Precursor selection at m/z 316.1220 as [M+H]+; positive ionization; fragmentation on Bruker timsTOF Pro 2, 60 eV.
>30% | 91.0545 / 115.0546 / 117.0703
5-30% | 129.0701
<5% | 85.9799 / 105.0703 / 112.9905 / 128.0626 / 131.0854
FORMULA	C17H18ClN3O
FRAGMENTS	129.0701 C10H9+, 117.0703 C9H9+, 115.0546 C9H7+, 112.9905 C4H2ClN2+, 91.0545 C7H7+
GROUPS	amide, benzene ring, pyrimidine, aryl chloride
SMILES	CC(NC(=O)c1ncncc1Cl)C1CCCc2ccccc21
